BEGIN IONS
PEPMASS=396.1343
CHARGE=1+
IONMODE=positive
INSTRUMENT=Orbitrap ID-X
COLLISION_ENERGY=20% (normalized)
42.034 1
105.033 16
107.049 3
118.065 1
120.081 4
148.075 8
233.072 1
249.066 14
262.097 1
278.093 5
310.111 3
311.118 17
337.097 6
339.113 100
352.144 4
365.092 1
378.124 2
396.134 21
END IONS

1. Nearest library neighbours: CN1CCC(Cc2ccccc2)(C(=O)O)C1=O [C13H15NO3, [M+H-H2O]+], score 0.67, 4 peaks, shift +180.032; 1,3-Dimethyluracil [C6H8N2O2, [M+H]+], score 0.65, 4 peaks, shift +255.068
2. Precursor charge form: [M+H]+
3. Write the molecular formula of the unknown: C24H17N3O3
4. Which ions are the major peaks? 339.113 C22H15N2O2+, 311.118 C21H15N2O+, 249.066 C15H9N2O2+, 148.075 C9H10NO+, 105.033 C7H5O+
5. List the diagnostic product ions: 105.033 = benzoyl
6. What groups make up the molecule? lactam; benzene ring; pyrimidine; epoxide
7. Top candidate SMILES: CN1C(=O)c2ccccc2-n2c(nc3ccccc3c2=O)C12OC2c1ccccc1
